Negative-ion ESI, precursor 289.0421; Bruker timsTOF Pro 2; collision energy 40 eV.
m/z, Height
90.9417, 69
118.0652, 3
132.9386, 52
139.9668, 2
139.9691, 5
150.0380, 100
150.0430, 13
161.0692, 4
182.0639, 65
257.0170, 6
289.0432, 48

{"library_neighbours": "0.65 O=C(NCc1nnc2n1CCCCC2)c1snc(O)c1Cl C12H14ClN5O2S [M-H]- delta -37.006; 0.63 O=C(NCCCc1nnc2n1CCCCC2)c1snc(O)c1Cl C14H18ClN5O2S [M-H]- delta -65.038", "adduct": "[M-H]-", "neutral_mass": "290.0492", "candidate_formulas": "C11H15ClN2O3S (+0.6 ppm), C7H5F3N8O2 (+2.1 ppm), C14H11ClF4 (+2.9 ppm), C14H8F2N2O3 (-3.2 ppm), C10H12F2N4S2 (+7.7 ppm); 62 CHNOPSFCl formulas within 10 ppm", "formula": "C11H15ClN2O3S", "neutral_losses": "CH4O (methanol) to 257.0170", "smiles": "COC1(CNC(=O)c2snc(O)c2Cl)CCCC1"}
